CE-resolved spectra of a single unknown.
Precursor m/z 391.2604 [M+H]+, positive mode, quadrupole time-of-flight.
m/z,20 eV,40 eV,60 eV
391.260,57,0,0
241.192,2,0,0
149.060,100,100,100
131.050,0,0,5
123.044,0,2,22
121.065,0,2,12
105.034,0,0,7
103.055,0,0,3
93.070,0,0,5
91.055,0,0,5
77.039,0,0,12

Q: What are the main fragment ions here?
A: 149.060 C9H9O2+; 123.044 C7H7O2+; 121.065 C8H9O+; 77.039 C6H5+
Q: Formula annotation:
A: C22H34N2O4
Q: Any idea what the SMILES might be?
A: CCC(CC)(CC)C(=O)NCC1COCCN1Cc1ccc2c(c1)OCCO2
